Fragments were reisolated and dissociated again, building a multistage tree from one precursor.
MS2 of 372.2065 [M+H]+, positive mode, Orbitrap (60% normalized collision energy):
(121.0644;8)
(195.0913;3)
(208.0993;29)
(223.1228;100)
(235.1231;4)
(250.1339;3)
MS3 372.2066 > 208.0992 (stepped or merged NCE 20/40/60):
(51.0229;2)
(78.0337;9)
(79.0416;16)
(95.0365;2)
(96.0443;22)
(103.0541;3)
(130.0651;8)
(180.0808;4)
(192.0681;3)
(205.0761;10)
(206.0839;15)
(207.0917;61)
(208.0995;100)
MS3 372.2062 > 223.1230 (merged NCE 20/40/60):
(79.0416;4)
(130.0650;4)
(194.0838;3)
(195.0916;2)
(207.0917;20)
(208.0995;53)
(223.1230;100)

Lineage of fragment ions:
C24H26N3O+ -(C10H14NO)-> C14H12N2+
C24H26N3O+ -(C9H11NO)-> C15H15N2+
FORMULA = C24H25N3O
SMILES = c1cc(OC)ccc1CNCc1c(-c2ccc(CC)cc2)nc2ccccn12
NAME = {[2-(4-ETHYLPHENYL)IMIDAZO[1,2-A]PYRIDIN-3-YL]METHYL}[(4-METHOXYPHENYL)METHYL]AMINE
